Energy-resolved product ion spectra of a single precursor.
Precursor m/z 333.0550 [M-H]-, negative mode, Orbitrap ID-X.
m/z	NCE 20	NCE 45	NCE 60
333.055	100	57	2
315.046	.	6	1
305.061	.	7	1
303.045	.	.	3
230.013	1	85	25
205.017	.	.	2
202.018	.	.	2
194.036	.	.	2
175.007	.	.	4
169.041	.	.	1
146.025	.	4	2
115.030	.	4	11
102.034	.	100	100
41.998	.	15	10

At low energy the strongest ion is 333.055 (C18H10ClN4O-), but at high energy 102.034 (C7H4N-) outgrows it.
Empirical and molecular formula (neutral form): C18H11ClN4O. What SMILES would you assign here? N#Cc1ccc(C(=O)Nc2cnc(-c3cccc(Cl)c3)nc2)cc1.
